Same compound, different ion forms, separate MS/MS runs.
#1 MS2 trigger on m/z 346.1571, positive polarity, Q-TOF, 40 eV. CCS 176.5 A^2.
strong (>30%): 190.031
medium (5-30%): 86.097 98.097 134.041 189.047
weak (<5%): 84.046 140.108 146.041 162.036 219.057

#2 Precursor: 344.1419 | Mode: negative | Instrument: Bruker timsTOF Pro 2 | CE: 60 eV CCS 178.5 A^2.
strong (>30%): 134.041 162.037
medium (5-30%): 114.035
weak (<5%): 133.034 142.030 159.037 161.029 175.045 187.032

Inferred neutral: 345.1498 from 346.1571 as [M+H]+; 345.1492 from 344.1419 as [M-H]-
FORMULA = C18H20FN3O3
FRAGMENTS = from the [M-H]- precursor, 162.037 C9H5FNO-, 142.030 C9H4NO-, 134.041 C8H5FN-, 133.034 C8H4FN-, 114.035 C8H4N-
SMILES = O=C1CCN(C(=O)c2cc3cc(F)ccc3nc2O)CCCCCN1
